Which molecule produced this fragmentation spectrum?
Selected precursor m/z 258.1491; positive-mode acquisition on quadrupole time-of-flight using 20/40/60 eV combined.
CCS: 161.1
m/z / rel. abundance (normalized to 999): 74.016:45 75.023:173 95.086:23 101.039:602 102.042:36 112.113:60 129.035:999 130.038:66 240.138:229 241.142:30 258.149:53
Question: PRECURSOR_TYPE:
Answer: [M+H]+
Question: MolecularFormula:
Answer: C16H19NO2
Question: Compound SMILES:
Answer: C1CCC(C(O)CC)N1C(=O)c1ccc(C#C)cc1
